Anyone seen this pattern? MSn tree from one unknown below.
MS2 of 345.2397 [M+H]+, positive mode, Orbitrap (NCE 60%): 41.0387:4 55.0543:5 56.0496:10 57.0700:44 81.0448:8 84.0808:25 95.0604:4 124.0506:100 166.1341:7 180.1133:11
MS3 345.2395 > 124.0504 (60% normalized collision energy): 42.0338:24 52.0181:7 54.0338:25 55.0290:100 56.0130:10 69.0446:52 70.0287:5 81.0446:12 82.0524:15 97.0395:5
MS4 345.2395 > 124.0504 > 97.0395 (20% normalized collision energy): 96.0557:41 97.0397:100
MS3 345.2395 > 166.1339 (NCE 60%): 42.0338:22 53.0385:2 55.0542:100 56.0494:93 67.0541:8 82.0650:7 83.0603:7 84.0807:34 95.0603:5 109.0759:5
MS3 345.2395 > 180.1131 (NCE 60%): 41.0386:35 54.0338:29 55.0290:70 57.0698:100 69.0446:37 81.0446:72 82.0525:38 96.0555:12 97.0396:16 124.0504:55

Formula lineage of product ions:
C18H29N6O+ -(C13H23N3)-> C5H6N3O+ -(CHN)-> C4H5N2O+
C18H29N6O+ -(C9H13N3O)-> C9H16N3+
C18H29N6O+ -(C9H15N3)-> C9H14N3O+
Determine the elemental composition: C18H28N6O. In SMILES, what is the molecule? Cc1c(NC(=O)N2CCC(c3ccnn3C)CC2)cnn1CC(C)C.
